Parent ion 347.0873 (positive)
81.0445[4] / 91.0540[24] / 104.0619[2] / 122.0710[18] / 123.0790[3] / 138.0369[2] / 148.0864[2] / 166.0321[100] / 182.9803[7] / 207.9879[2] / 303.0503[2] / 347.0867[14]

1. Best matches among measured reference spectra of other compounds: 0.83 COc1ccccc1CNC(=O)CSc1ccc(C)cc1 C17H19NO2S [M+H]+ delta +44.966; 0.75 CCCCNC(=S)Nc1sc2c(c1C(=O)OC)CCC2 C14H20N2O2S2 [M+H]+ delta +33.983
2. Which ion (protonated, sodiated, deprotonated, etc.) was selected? [M+H]+
3. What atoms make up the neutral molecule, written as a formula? C17H18N2O2S2
4. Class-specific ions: 91.0540 = benzyl/tropylium
5. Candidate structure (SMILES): COC(=O)c1c(NC(=S)NCc2ccccc2)sc2c1CCC2
6. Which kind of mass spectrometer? Orbitrap ID-X
7. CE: NCE 45%
